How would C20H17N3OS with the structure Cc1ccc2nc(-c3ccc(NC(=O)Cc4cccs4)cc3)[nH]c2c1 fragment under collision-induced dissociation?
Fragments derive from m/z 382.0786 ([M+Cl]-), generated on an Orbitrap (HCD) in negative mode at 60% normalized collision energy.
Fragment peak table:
mz = [221.095, 222.102, 248.082]
ab = [1.000, 0.105, 0.358]
ann = ["C14H11N3-", "", "C15H10N3O-"]
